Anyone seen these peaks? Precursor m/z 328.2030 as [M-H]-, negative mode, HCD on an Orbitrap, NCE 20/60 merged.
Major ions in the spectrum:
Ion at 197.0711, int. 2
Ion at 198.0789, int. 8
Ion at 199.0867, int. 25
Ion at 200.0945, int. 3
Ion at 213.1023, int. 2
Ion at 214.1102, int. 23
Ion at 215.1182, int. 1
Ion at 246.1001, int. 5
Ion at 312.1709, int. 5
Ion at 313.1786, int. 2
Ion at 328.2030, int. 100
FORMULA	C19H27N3O2
SMILES	Cc1[nH]c2ccc(N(C)C)cc2c(=O)c1CN1CC(C)OC(C)C1
